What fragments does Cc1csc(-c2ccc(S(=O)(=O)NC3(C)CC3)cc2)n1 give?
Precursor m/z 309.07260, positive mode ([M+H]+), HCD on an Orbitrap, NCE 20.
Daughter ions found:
strong (>30%): 309.07229 [C14H17N2O2S2+]
medium (5-30%): 175.04494 [C10H9NS+]
weak (<5%): 207.03467 70.06490 [C4H8N+]
